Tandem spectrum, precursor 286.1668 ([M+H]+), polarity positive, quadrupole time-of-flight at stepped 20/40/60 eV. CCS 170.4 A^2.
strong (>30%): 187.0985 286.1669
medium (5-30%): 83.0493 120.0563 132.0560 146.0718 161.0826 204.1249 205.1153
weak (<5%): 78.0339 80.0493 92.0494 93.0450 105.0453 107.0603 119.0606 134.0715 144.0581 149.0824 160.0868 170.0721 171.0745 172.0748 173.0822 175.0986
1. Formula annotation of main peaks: 204.1249 C10H14N5+; 187.0985 C10H11N4+; 161.0826 C8H9N4+; 146.0718 C8H8N3+; 132.0560 C7H6N3+; 120.0563 C6H6N3+; 119.0606 C7H7N2+; 83.0493 C5H7O+
2. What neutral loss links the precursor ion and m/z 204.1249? C5H6O
3. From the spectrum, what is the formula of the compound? C15H19N5O
4. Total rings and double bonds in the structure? 9
5. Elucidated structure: Cc1cc2c(N3CC(NC(=O)C4CC4C)C3)nccn2n1
